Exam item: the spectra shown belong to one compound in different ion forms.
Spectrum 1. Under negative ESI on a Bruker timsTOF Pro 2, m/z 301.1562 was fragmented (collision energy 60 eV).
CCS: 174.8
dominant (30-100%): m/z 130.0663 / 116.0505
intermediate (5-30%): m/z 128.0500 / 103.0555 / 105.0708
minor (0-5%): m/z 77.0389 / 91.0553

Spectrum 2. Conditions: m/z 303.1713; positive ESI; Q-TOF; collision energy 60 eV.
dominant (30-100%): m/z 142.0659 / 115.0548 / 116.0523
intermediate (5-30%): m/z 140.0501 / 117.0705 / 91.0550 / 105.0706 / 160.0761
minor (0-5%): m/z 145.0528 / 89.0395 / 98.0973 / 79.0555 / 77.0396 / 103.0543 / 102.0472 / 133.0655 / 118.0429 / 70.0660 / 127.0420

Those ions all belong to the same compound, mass 302.1635 from 301.1562 as [M-H]-, 302.1640 from 303.1713 as [M+H]+.
Formula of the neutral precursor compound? C17H22N2O3
Which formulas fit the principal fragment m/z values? from the [M-H]- precursor, 130.0663 C9H8N-, 128.0500 C9H6N-, 116.0505 C8H6N-, 105.0708 C8H9-, 103.0555 C8H7-
SMILES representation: CC1(C(=O)O)CCCN(C(=O)N2CCc3ccccc3C2)C1
